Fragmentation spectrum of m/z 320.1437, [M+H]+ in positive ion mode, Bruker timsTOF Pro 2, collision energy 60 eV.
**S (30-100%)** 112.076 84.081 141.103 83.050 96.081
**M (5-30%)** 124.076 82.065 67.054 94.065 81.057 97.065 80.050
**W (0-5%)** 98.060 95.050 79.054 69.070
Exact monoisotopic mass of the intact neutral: 319.1354. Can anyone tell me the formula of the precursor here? C16H22N3O2S+. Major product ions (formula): 141.103 C7H13N2O+, 112.076 C6H10NO+, 96.081 C6H10N+, 84.081 C5H10N+, 83.050 C5H7O+. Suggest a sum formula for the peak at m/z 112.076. C6H10NO+. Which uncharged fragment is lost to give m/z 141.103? C9H9NOS. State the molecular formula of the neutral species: C16H21N3O2S. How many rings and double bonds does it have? 8. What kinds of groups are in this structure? amide; tertiary amine; thioether; benzene ring; pyrrolidine. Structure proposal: CC1CN(CC(=O)N2CCSc3ccccc32)CC1C(N)=O. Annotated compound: (3S,4S)-1-[2-(3,4-dihydro-2H-1,4-benzothiazin-4-yl)-2-oxoethyl]-4-methylpyrrolidine-3-carboxamide.
